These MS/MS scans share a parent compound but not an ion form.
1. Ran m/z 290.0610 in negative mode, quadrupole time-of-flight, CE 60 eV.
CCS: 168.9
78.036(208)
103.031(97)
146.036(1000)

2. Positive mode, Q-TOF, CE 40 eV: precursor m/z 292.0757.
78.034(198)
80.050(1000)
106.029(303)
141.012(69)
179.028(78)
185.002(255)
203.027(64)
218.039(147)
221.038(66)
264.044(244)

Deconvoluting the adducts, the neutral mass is 291.0683 from 290.0610 as [M-H]-, 291.0684 from 292.0757 as [M+H]+.
{"formula": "C13H13N3O3S", "fragments": "from the [M+H]+ precursor, 264.044 C11H10N3O3S+; 185.002 C6H5N2O3S+; 106.029 C6H4NO+; 80.050 C5H6N+; 78.034 C5H4N+", "smiles": "CCOC(=O)c1sc(NC(=O)c2cccnc2)nc1C"}
